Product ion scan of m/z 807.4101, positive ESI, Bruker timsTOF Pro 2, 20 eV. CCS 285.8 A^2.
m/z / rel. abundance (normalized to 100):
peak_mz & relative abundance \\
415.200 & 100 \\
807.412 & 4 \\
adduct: [2M+Na]+
neutral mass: 392.2100
formula: C24H28N2O3
precursor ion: C48H56N4NaO6+
rdbe: 12
